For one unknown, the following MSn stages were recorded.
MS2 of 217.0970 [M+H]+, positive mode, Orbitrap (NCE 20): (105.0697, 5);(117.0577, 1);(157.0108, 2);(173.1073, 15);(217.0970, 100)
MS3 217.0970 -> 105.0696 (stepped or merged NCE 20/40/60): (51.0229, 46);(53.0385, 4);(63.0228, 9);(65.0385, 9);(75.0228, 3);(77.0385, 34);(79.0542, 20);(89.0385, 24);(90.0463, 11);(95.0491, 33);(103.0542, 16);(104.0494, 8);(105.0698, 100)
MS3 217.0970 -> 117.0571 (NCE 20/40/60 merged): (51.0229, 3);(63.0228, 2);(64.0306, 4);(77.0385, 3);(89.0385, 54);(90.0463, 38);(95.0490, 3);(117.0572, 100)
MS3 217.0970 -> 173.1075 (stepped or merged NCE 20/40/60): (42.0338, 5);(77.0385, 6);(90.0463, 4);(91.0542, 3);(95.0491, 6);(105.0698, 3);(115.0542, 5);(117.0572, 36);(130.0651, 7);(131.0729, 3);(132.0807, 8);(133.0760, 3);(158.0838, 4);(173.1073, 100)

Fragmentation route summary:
C12H13N2O2+ -(CO2)-> C11H13N2+
Molecular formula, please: C12H12N2O2. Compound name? 3,5-Dimethyl-1-phenyl-1H-pyrazole-4-carboxylic acid. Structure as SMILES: Cc1nn(-c2ccccc2)c(C)c1C(=O)O.
